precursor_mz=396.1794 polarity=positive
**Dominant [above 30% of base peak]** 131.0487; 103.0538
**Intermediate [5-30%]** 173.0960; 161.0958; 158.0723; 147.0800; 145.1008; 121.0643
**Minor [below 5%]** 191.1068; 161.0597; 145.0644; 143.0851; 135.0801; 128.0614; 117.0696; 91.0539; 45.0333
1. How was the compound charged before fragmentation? [M+H-H2O]+
2. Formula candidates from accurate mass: C18H36ClNO3S2 (+0.4 ppm), C23H27NO6 (-2.8 ppm), C19H23F4N5O (-2.9 ppm), C11H25ClF5N9 (-3.6 ppm); 50 CHNOPSFCl formulas within 5 ppm
3. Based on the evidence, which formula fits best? C23H27NO6
4. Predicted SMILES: c1cccc(C2(C(=O)NCCC(O)c3ccc4c(c3)OCO4)CCOCC2)c1OC
5. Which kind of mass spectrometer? Orbitrap ID-X
6. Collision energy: NCE 60%
